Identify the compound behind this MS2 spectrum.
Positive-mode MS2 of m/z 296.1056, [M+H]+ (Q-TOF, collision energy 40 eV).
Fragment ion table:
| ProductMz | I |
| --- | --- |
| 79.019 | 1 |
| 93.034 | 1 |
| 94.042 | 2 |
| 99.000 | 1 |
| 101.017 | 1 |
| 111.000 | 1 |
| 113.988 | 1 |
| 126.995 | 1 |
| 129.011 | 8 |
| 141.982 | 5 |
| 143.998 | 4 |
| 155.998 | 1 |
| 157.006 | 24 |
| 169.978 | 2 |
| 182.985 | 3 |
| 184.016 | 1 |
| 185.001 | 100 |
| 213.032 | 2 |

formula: C15H18ClNO3
smiles: CC#CCCNC(=O)c1cc(Cl)c(OCC)c(OC)c1
